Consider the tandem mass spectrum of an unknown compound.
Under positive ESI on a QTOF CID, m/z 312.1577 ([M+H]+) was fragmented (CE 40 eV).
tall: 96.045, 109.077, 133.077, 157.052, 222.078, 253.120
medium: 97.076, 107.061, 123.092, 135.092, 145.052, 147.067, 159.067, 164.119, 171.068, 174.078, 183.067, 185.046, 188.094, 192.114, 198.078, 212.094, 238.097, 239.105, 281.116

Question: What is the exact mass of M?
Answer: 311.1495
Question: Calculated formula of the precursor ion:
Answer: C15H18N7O+
Question: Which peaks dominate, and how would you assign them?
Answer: 253.120 C13H13N6+, 222.078 C12H8N5+, 185.046 C9H5N4O+, 157.052 C8H5N4+, 135.092 C8H11N2+, 133.077 C8H9N2+, 109.077 C6H9N2+, 96.045 C5H6NO+
Question: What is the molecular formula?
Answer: C15H17N7O
Question: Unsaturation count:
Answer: 11
Question: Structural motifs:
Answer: lactam; aniline nitrogen; nitrile; pyrazole
Question: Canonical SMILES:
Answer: Cc1c(C2C(Nc3cnc(C#N)cn3)CC(=O)N2C)cnn1C
